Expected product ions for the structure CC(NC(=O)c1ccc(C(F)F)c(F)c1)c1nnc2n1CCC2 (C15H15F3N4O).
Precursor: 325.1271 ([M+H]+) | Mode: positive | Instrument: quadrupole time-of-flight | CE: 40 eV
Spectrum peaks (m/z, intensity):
82.0408|38
108.0562|90
110.0718|507
136.0876|674
145.0268|105
151.0985|26
173.0218|1000
325.1277|56
